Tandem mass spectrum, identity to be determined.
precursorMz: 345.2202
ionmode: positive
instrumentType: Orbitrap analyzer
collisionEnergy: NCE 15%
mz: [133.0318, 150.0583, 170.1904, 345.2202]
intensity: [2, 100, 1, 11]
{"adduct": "[M+H]+", "formula": "C17H32N2O3S", "smiles": "CCCCC1CCC(CNC(=O)NCC2CCS(=O)(=O)C2)CC1"}
